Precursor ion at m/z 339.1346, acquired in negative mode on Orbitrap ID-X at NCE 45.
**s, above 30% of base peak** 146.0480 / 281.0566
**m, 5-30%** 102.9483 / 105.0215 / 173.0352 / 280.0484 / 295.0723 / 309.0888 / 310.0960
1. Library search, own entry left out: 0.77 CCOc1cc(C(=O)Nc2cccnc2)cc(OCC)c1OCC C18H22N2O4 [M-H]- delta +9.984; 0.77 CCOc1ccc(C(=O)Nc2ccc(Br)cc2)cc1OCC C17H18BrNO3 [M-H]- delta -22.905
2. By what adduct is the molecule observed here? [M-H]-
3. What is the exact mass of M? 340.1423
4. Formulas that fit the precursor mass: C11H24N4O6S (+0.6 ppm), C19H20N2O4 (-1.3 ppm), C16H21FN2O5 (-4.6 ppm); 30 CHNOPSFCl formulas within 5 ppm
5. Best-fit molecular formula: C19H20N2O4
6. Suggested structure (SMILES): CCOc1ccc(C(=O)Nc2ccc3c(c2)CC(=O)N3)cc1OCC
